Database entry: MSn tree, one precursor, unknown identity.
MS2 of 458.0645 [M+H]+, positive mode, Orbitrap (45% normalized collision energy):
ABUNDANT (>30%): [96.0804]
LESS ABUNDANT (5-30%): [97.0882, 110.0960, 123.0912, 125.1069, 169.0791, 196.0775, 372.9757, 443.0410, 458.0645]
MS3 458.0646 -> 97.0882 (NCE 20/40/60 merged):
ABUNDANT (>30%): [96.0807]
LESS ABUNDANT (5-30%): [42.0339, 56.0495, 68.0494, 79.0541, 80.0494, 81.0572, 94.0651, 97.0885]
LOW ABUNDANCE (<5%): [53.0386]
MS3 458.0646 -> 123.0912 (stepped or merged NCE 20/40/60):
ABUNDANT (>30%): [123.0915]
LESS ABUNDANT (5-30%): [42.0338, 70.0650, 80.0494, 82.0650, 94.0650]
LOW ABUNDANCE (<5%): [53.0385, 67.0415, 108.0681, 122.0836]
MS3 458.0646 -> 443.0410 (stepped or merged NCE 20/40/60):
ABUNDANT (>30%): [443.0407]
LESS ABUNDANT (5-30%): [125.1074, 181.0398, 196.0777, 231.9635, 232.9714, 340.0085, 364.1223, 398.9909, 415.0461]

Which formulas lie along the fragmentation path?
C20H21BrN5OS+ -(C14H10BrN4OS)-> C6H11N+
C20H21BrN5OS+ -(CH3)-> C19H18BrN5OS+
Neutral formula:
C20H20BrN5OS
Structure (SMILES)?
COc1c(-c2nn3c(C4CCN(C)CC4)nnc3s2)cc2ccccc2c1Br
